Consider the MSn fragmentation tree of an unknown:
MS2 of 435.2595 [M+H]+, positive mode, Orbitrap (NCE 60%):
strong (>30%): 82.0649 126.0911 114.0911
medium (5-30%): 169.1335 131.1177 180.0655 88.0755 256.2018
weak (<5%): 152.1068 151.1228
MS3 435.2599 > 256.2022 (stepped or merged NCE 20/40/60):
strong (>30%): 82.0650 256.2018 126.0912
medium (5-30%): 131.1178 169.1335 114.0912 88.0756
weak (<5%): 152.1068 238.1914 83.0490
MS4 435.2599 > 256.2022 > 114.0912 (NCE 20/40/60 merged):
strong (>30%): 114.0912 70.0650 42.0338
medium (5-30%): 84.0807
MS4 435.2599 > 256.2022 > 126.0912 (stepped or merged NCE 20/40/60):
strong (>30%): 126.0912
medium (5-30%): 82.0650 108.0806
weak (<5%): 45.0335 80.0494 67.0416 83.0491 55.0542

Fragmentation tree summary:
C22H35N4O5+ -(C9H9NO3)-> C13H26N3O2+ -(C7H14N2O)-> C6H12NO+
C22H35N4O5+ -(C9H9NO3)-> C13H26N3O2+ -(C6H14N2O)-> C7H12NO+
What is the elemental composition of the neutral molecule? C22H34N4O5. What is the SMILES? COC(=O)c1c(C)[nH]c(C(=O)N2CCC(CC(=O)NCCN3CCOCC3)CC2)c1C.
